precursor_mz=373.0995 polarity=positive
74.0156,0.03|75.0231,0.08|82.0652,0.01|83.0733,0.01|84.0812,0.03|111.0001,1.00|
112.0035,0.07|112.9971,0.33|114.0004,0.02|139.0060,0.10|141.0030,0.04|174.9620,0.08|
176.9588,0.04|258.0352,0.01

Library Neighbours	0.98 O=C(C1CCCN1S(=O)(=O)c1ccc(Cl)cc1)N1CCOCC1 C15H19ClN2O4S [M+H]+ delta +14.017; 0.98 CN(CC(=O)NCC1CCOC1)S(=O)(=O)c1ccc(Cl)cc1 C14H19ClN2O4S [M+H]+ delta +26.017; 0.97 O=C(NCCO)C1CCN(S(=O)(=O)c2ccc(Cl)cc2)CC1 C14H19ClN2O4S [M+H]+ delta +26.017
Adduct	[M+H]+
Formula	C16H21ClN2O4S
Precursor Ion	C16H22ClN2O4S+
Fragments	174.9620 C6H4ClO2S+, 111.0001 C6H4Cl+, 75.0231 C6H3+
Rdbe	7
Smiles	O=C(C1CCCCN1S(=O)(=O)c1ccccc1Cl)N1CCOCC1
Instrument	Bruker timsTOF Pro 2
Collision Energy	60 eV
Ccs	175.2
